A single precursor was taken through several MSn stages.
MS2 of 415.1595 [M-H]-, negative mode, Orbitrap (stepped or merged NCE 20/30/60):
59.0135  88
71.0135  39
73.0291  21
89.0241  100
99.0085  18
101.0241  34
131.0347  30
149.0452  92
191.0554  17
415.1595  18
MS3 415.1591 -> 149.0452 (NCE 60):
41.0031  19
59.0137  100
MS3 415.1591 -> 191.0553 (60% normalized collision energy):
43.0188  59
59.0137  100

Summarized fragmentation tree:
C19H27O10- -(C14H18O5)-> C5H9O5-
C19H27O10- -(C12H16O4)-> C7H11O6-
Formula: C19H28O10
Smiles: OCC1(O)COC(OCC2OC(OCCc3ccccc3)C(O)C(O)C2O)C1O
Name: Icariside D1
Reported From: Atractylodes lancea, Atractylodes japonica, Helichrysum arenarium
